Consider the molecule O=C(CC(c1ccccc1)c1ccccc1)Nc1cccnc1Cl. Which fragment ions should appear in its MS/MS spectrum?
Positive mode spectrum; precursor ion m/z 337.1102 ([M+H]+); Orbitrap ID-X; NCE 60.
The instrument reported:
strong (>30%): 129.021 [C5H6ClN2+] 167.085 [C13H11+]
medium (5-30%): 93.044 [C5H5N2+] 111.055 152.062 165.070 [C13H9+] 191.085 [C15H11+]
